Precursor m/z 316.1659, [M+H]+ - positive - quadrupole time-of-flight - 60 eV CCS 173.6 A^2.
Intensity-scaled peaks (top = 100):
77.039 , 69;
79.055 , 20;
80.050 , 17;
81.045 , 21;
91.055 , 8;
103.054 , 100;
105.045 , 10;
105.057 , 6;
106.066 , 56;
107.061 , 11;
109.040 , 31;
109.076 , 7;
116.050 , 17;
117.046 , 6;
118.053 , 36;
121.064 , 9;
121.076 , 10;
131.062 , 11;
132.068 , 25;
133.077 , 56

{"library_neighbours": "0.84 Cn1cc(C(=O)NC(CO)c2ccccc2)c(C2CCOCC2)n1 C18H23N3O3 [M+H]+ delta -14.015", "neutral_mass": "315.1583", "formula": "C17H21N3O3", "precursor_ion": "C17H22N3O3+", "smiles": "O=C(NC(CO)c1ccccc1)c1c[nH]nc1C1CCOCC1", "name": "N-[(1S)-2-hydroxy-1-phenylethyl]-3-(oxan-4-yl)-1H-pyrazole-4-carboxamide"}
